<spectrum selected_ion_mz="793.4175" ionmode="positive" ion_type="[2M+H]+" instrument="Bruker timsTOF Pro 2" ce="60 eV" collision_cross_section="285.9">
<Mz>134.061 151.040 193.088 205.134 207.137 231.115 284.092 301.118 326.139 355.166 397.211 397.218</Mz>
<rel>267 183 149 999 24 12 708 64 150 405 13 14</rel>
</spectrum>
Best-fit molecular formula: C23H28N2O4. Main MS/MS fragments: 355.166 C20H23N2O4+, 284.092 C16H14NO4+, 205.134 C12H17N2O+, 151.040 C8H7O3+, 134.061 C8H8NO+. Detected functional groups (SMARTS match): amide; methoxy; benzene ring. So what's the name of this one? N-{5-[(cyclopropylmethyl)carbamoyl]-2-methylphenyl}-4-methoxy-2-(propan-2-yloxy)benzamide. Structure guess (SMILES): COc1ccc(C(=O)Nc2cc(C(=O)NCC3CC3)ccc2C)c(OC(C)C)c1.
